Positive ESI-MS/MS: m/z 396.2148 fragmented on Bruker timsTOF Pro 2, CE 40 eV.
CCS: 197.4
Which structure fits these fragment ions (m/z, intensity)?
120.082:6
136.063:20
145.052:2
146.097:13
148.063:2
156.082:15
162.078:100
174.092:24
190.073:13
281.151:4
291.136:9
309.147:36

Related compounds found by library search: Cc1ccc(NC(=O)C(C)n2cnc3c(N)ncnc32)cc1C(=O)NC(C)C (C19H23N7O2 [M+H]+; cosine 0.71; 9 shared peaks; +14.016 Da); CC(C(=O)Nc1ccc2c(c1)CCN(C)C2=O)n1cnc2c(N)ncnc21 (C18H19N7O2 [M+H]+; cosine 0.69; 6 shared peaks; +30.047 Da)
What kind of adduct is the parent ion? [M+H]+
Formula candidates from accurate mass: C15H28F3N7S (-1.0 ppm), C14H31Cl2N9 (-1.1 ppm), C20H25N7O2 (+1.4 ppm), C12H29F4N7OS (-3.8 ppm), C21H30FNO5 (-8.3 ppm); 58 CHNOPSFCl formulas within 10 ppm
Formula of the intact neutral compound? C20H25N7O2
Write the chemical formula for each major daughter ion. 309.147 C16H17N6O+; 291.136 C16H15N6+; 190.073 C8H8N5O+; 174.092 C11H12NO+; 162.078 C7H8N5+; 156.082 C11H10N+; 146.097 C10H12N+; 136.063 C5H6N5+
Substructures: amide, tertiary amine, benzene ring, morpholine, imidazole, pyrimidine
Give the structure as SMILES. Cc1ccc(CN2CCOCC2)cc1NC(=O)C(C)n1cnc2c(N)ncnc21
